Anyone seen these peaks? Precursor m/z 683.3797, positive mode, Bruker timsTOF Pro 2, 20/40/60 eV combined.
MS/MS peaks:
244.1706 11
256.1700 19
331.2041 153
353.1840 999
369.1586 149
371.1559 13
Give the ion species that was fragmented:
[2M+Na]+
What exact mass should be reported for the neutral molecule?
330.1943
Composition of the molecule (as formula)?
C19H26N2O3
Give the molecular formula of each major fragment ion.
353.1840 C19H26N2NaO3+
Output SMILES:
COC(=O)NCc1ccc(NC(=O)C2C(C=C(C)C)C2(C)C)cc1
